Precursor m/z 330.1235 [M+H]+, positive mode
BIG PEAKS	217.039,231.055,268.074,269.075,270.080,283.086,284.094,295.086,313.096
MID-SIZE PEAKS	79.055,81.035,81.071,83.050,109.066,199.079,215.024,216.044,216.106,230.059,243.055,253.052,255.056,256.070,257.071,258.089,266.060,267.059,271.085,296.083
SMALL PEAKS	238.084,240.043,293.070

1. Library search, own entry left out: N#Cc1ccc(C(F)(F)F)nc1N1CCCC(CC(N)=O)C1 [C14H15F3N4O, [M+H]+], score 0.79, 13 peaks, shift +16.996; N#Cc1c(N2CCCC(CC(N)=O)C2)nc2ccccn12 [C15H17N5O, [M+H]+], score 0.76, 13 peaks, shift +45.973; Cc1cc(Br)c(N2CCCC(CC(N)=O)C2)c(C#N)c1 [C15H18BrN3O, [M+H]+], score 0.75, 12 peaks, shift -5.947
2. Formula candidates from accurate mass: C11H17FN7O2P (-1.0 ppm), C9H20FN5O5S (-2.1 ppm), C15H15F4N3O (+3.3 ppm), C9H17F6N3O3 (-3.6 ppm); 56 CHNOPSFCl formulas within 10 ppm
3. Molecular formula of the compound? C15H15F4N3O
4. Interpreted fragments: 313.096 C15H13F4N2O+; 296.083 C14H10F4N3+; 295.086 C15H11F4N2+; 284.094 C14H12F4N2+; 283.086 C14H11F4N2+; 268.074 C14H10F4N+; 243.055 C11H7F4N2+; 217.039 C9H5F4N2+
5. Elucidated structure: N#Cc1cc(F)c(C(F)(F)F)cc1N1CCCC(CC(N)=O)C1
6. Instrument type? Bruker timsTOF Pro 2
7. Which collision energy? 40 eV
